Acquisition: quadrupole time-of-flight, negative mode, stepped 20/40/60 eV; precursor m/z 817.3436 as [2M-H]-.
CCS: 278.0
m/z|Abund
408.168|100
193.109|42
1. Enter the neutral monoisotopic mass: 409.1750
2. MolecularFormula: C21H23N5O4
3. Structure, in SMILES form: NC(=O)c1cc(C2CCCN(C(=O)CCCN3C(=O)c4ccccc4C3=O)C2)n[nH]1
